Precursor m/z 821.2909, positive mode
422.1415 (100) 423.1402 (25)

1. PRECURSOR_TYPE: [2M+Na]+
2. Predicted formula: C20H19F2N5O2
3. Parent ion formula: C40H38F4N10NaO4+
4. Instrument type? Bruker timsTOF Pro 2
5. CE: 60 eV
6. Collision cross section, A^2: 277.3
